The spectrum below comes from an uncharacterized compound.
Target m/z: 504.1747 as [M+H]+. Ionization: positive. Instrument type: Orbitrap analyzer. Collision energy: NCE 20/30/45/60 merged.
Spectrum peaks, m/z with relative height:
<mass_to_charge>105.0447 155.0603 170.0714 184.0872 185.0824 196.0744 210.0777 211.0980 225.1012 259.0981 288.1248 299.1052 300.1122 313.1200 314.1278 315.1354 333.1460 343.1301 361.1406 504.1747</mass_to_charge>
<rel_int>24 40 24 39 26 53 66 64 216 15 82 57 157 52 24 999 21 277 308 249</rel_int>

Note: [M+H]+ assumed; M = 504.1747 - 1.0073 = 503.1674 Da.
Mass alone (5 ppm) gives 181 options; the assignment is C26H20F3N7O, error -1.4 ppm, RDBE 19.
Interpretation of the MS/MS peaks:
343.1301 C19H15N6O+, loss of C7H6F3N
225.1012 C14H13N2O+, loss of C12H8F3N5
210.0777 C11H8N5+, loss of C15H13F3N2O
Substructures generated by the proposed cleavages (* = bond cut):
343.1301 *C(=O)c1ccc(C)c(Nc2nc(-c3cccnc3)nc3c2cnn3C)c1
225.1012 *Nc1cc(C(=O)Nc2cccc(*)c2)ccc1C
210.0777 *c1nc(-c2cccnc2)nc2c1cnn2C
The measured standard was NVP-BHG712 (C26H20F3N7O), SMILES C(F)(F)(F)c1cccc(NC(=O)c2ccc(C)c(Nc3nc(-c4cccnc4)nc4c3cnn4C)c2)c1.
Assign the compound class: Benzenoids > Benzene and substituted derivatives > Anilides
